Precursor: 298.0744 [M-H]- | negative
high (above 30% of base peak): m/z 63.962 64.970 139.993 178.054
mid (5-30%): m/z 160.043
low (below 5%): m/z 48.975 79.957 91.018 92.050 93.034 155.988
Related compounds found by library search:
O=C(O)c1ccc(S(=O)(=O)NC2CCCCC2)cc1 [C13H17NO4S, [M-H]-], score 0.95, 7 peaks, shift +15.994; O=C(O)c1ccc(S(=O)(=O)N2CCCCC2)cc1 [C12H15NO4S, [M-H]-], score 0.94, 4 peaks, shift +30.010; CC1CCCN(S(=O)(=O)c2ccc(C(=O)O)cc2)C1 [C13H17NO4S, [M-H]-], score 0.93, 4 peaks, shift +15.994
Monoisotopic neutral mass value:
299.0827
Elemental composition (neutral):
C13H17NO5S
Single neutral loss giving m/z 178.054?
C7H4O2
What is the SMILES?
O1CCC(CNS(=O)(=O)c2ccc(C(=O)O)cc2)CC1
Which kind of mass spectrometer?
Orbitrap ID-X
CE:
60% (normalized)
